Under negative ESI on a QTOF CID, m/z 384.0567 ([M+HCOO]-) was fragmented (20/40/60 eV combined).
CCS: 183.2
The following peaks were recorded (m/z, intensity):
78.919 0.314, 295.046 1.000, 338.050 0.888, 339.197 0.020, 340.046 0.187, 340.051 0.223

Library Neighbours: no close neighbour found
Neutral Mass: 339.0582
Formula: C14H18BrN3O2
Fragments: 338.050 C14H17BrN3O2-; 295.046 C13H16BrN2O-; 78.919 Br-
Rdbe: 7
Groups: amide, urea, benzene ring, pyrrolidine, aryl bromide
Smiles: Cc1ccc(CC(=O)NC2CCN(C(N)=O)C2)cc1Br
